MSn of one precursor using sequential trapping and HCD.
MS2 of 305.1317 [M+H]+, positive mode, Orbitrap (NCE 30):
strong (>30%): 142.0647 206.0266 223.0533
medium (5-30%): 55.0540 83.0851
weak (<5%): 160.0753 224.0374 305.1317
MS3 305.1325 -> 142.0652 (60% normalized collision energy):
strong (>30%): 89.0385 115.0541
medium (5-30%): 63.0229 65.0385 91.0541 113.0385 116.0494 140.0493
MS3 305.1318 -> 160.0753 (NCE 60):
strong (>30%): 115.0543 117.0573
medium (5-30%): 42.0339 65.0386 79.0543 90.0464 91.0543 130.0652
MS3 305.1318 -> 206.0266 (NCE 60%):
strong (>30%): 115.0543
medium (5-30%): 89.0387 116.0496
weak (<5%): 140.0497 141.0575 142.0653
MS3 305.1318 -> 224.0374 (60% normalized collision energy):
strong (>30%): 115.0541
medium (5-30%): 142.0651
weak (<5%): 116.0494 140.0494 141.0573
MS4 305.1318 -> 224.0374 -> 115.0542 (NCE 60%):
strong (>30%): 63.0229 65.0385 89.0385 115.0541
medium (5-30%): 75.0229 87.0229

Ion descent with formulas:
C16H21N2O2S+ -(C6H13NO2S)-> C10H8N+
C16H21N2O2S+ -(C6H13N)-> C10H8NO2S+
- Chemical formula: C16H20N2O2S
- Enter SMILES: Cc1ccc2cccc(S(=O)(=O)NC(C)C3CCC3)c2n1
